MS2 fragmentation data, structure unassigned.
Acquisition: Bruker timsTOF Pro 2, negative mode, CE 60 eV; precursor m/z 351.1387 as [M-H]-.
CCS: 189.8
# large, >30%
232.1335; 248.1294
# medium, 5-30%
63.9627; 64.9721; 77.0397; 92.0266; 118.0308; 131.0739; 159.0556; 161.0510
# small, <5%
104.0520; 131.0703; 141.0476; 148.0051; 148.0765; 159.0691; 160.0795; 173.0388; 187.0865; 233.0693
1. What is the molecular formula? C17H24N2O4S
2. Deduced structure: CCN(CC1CCCO1)C(=O)c1ccc(S(=O)(=O)NC2CC2)cc1
